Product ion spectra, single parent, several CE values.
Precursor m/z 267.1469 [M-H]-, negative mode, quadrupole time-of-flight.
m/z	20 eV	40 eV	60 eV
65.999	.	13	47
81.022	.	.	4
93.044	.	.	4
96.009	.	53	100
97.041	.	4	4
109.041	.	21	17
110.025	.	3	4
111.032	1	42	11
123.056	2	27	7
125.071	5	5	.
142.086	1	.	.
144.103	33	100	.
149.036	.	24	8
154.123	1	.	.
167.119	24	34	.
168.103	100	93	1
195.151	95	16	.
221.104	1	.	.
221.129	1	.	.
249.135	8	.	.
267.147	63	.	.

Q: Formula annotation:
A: C12H20N4O3
Q: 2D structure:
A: CCn1cc(C(=O)N(C)C(CC(C)C)C(=O)O)nn1
